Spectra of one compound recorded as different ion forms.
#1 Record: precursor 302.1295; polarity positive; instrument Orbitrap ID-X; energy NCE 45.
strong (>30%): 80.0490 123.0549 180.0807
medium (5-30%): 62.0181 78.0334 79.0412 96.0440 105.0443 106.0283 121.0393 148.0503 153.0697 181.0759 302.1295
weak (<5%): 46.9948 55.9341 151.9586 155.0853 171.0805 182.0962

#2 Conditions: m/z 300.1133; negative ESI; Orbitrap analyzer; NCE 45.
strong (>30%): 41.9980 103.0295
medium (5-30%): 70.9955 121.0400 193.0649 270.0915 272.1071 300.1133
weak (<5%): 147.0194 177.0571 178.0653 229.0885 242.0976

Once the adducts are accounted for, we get 301.1222 from 302.1295 as [M+H]+, 301.1206 from 300.1133 as [M-H]-.
Question: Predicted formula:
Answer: C19H15N3O
Question: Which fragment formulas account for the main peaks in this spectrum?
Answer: from the [M-H]- precursor, 121.0400 C6H5N2O-, 103.0295 C6H3N2-, 41.9980 CNO-
Question: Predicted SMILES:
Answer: O=C(NN=Cc1ccc2c3c(cccc13)CC2)c1cccnc1
